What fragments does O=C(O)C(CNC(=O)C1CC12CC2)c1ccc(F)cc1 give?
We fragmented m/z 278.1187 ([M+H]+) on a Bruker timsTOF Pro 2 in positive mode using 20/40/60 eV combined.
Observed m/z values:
strong (>30%): 232.113 [C14H15FNO+] 278.118 [C15H17FNO3+] 109.045 [C7H6F+] 95.050 [C6H7O+] 124.076 67.055 [C5H7+]
medium (5-30%): 121.045 [C8H6F+] 97.045 [C6H6F+] 101.039 [C8H5+] 77.038 [C6H5+] 125.040 [C7H6FO+] 166.067 [C9H9FNO+]
Collision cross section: 160.2
